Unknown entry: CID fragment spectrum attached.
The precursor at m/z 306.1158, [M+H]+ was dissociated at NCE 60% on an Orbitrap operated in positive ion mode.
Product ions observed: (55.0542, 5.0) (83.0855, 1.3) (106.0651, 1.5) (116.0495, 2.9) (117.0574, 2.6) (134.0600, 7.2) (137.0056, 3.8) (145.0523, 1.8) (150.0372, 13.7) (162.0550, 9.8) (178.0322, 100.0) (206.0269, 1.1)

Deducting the [M+H]+ adduct from the precursor gives 306.1158 - 1.0073 = 305.1085 Da.
Formula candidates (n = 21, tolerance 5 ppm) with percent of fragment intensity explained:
C16H19NO3S -0.1 ppm, 100%
C7H21FN5O3PS -0.5 ppm, 95%
C10H20N5O2PS +3.2 ppm, 99%
C9H16FN7O2S +4.9 ppm, 100%
Candidate C16H19NO3S preferred (-0.1 ppm, RDBE 8); candidates such as C9H16FN7O2S achieve the same coverage only with more heteroatom kinds.
The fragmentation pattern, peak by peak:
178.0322 C9H8NOS+, loss of C7H12O2
162.0550 C9H8NO2+, loss of C7H12OS
134.0600 C8H8NO+, loss of C8H12O2S
55.0542 C4H7+, loss of C12H13NO3S
Structural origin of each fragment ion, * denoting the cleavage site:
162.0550 *c1c(O)c2ccccc2n(*)c1=O
Formula C16H19NO3S - structure Cn1c(=O)c([S+]([O-])C2CCCCC2)c(O)c2ccccc21.
